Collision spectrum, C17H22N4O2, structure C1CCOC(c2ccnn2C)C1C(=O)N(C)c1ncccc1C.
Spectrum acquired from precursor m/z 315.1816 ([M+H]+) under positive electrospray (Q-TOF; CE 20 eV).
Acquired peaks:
> 30 %: m/z 123.092 [C7H11N2+]	193.098 [C10H13N2O2+]	315.183 [C17H23N4O2+]
5–30 %: m/z 147.092 [C9H11N2+]	149.072 [C8H9N2O+]	165.067 [C8H9N2O2+]	175.087 [C10H11N2O+]	206.129 [C11H16N3O+]	297.172 [C17H21N4O+]
≤ 5 %: m/z 92.051 [C6H6N+]	124.076 [C7H10NO+]	149.108 [C9H13N2+]	165.103 [C9H13N2O+]	215.130 [C12H15N4+]	233.129 [C13H17N2O2+]
Collision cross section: 171.6
